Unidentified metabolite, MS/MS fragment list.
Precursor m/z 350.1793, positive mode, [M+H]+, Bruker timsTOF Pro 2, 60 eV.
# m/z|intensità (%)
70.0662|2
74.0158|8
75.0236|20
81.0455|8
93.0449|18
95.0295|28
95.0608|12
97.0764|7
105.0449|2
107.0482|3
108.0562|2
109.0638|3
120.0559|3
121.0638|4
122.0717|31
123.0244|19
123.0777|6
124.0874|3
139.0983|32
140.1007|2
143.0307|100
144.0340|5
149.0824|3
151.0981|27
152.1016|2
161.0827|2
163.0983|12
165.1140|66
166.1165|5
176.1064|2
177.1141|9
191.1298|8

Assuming [M+H]+, subtracting the adduct gives 350.1793 - 1.0073 = 349.1720 Da for the neutral.
Accurate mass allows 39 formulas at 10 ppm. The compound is C17H21F2N5O (+1.7 ppm, 9 rings plus double bonds).
Fragment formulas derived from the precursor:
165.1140 C8H13N4+, loss of C9H9F2NO
143.0307 C7H5F2O+, loss of C10H17N5
139.0983 C6H11N4+, loss of C11H11F2NO
122.0717 C6H8N3+, loss of C11H14F2N2O
95.0295 C6H4F+, loss of C11H18FN5O
Compound: CN(C)c1nccc(N2CCN(Cc3cc(F)c(O)c(F)c3)CC2)n1; Formula: C17H21F2N5O
